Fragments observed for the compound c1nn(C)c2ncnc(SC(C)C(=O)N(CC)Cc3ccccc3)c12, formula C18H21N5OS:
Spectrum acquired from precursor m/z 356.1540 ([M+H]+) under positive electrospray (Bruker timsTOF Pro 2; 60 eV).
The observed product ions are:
strong (>30%): 91.0545 [C7H7+] 133.0512 [C6H5N4+] 193.0548 [C8H9N4S+]
medium (5-30%): 108.0555 135.0668 [C6H7N4+] 140.0282 149.0826 167.0390 [C6H7N4S+] 195.0509
weak (<5%): 105.0705 [C8H9+] 150.0124 [C6H4N3S+] 159.0664
Ion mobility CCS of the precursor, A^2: 184.2
